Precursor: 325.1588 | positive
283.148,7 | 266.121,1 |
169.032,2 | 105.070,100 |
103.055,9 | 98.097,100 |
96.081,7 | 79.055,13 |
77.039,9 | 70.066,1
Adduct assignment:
[M+H]+
neutral_monoisotopic_mass:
324.1508
Which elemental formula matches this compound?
C16H24N2O3S
Characteristic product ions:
77.039 = phenyl
Report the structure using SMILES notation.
CC(=O)N1CCC(CNS(=O)(=O)c2cc(C)ccc2C)CC1
Any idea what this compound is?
N-[(1-acetylpiperidin-4-yl)methyl]-2,5-dimethylbenzene-1-sulfonamide
Which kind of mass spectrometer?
Bruker timsTOF Pro 2
Which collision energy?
40 eV
Collision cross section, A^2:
175.2
